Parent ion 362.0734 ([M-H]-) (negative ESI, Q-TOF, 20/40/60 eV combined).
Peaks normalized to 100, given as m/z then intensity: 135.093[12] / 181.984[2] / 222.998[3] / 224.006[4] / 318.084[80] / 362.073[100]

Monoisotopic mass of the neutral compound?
363.0808
Formula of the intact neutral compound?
C17H18ClN3O2S
Major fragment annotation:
318.084 C16H17ClN3S-, 224.006 C9H7ClN3S-
Annotation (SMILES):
O=C(O)C12CCCC1CN(c1nnc(Cc3ccc(Cl)cc3)s1)C2
